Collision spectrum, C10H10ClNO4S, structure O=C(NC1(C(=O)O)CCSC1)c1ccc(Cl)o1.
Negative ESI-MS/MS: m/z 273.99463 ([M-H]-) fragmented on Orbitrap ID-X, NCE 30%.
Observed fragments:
strong (>30%): 148.04011 [C8H6NO2-] 184.01677 [C8H7ClNO2-]
medium (5-30%): 65.00285 [C4HO-]
weak (<5%): 100.97968 [C4H2ClO-]
